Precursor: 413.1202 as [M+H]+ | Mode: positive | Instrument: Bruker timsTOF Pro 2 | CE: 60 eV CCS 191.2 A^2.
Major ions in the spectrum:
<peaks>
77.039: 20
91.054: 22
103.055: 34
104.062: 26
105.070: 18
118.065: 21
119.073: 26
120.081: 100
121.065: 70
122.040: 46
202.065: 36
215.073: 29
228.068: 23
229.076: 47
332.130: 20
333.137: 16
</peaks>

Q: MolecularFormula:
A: C19H17FN6O2S
Q: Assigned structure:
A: Cc1cc(CNc2ccc3nnc(-c4ccc(F)cc4)n3n2)ccc1S(N)(=O)=O
